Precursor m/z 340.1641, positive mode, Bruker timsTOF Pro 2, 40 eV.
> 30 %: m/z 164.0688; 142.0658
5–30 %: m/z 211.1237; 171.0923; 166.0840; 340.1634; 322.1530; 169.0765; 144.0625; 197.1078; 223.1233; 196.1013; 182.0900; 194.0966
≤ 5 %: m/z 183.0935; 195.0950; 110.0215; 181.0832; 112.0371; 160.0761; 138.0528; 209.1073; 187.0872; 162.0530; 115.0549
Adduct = [M+H]+
Candidate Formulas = C15H25F3NO2P (-2.0 ppm), C11H25N5O5S (-2.4 ppm), C16H25ClF3NO (-2.5 ppm), C17H20F3N3O (+2.9 ppm); 43 CHNOPSFCl formulas within 10 ppm
Formula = C17H20F3N3O
Neutral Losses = H2O (water) to 322.1530
Rdbe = 8
Smiles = OCc1cc2ccccc2nc1NCC1CCN(CC(F)(F)F)C1
